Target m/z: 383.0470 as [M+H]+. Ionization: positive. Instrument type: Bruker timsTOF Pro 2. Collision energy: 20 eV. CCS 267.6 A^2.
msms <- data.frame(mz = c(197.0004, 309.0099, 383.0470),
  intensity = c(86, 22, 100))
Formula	C16H15ClN2O5S
Precursor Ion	C16H16ClN2O5S+
Fragments	309.0099 C13H10ClN2O3S+, 197.0004 C9H6ClO3+
Smiles	CCOC(=O)Cc1csc(NC(=O)c2cc(Cl)c3c(c2)OCCO3)n1
